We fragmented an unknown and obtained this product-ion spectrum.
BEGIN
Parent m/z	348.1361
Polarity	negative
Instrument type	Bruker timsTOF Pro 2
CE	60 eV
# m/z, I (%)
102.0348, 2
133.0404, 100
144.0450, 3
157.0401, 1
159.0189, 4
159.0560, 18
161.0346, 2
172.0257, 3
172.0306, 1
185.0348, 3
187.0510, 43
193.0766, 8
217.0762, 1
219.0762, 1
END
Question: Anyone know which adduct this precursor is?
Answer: [M-H]-
Question: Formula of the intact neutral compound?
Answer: C20H19N3O3
Question: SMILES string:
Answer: COC(C)C(=O)Nc1cccc(NC(=O)c2ccc3ccccc3n2)c1
Question: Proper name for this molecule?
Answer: N-[3-(2-methoxypropanamido)phenyl]quinoline-2-carboxamide
